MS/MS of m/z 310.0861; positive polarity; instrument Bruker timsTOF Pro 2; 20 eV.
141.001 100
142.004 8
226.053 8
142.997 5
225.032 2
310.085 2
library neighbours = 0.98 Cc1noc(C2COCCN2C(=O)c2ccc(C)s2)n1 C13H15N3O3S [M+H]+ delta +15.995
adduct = [M+H]+
neutral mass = 309.0783
candidate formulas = C13H15N3O4S (+1.6 ppm), C15H17Cl2N3 (-3.7 ppm), C8H16ClN7O2S (+4.4 ppm); 56 CHNOPSFCl formulas within 10 ppm
formula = C13H15N3O4S
fragments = 226.053 C10H12NO3S+; 141.001 C6H5O2S+
smiles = COc1csc(C(=O)N2CCOCC2c2nnc(C)o2)c1
